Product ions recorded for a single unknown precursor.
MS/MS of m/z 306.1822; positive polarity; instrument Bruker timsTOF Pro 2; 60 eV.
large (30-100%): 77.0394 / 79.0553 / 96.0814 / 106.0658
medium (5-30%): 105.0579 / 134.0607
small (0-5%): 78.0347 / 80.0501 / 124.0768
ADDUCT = [M+H]+
NEUTRAL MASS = 305.1739
PRECURSOR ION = C16H24N3O3+
FORMULA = C16H23N3O3
RDBE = 7
SMILES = CNC(=O)CC1(O)CCCN(C(=O)c2cc[nH]c2C2CC2)C1
NAME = 2-[1-(2-cyclopropyl-1H-pyrrole-3-carbonyl)-3-hydroxypiperidin-3-yl]-N-methylacetamide
